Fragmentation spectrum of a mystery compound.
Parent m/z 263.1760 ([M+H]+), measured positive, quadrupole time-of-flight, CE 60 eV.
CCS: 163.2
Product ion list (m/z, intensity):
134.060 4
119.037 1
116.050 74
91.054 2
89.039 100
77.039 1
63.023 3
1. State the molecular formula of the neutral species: C15H22N2O2
2. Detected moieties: alcohol; methoxy; tertiary amine; nitrile; benzene ring
3. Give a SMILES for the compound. O(C)c1cc(C#N)ccc1CN(CC)C(C)(C)CO
